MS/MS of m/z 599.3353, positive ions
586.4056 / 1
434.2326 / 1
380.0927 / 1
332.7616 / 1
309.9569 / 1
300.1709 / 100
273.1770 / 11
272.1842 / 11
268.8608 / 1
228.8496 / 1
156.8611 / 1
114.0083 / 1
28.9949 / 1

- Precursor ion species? [2M+H]+
- Molecular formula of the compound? C17H21N3O2
- Annotated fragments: 300.1709 C17H22N3O2+
- Identify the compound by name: 3-ethyl-4-{[3-(4-methylphenyl)-1,2-oxazol-5-yl]methyl}piperazin-2-one
- SMILES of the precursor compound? CCC1C(=O)NCCN1Cc1cc(-c2ccc(C)cc2)no1
- MS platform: Bruker timsTOF Pro 2
- CE: 20 eV
- CCS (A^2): 238.0
